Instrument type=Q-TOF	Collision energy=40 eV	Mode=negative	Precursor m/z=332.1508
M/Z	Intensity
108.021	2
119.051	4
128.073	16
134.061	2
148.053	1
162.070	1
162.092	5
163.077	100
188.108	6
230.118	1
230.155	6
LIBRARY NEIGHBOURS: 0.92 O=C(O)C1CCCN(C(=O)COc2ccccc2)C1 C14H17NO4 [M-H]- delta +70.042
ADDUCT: [M-H]-
NEUTRAL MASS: 333.1576
FORMULA: C18H23NO5
GROUPS: carboxylic acid, amide, benzene ring, piperidine
SMILES: CC1(C)Cc2cccc(OCC(=O)N3CCCC(C(=O)O)C3)c2O1
